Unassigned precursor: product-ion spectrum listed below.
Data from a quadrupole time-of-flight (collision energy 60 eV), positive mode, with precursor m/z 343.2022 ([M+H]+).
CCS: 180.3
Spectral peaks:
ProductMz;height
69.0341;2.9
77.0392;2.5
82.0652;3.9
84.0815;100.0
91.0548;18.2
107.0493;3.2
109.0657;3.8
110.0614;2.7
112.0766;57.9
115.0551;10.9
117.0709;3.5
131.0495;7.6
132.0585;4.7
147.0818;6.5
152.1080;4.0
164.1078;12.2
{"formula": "C20H26N2O3", "smiles": "COc1cccc(C2(NC(=O)C3CCCN(C(=O)C4CC4)C3)CC2)c1"}
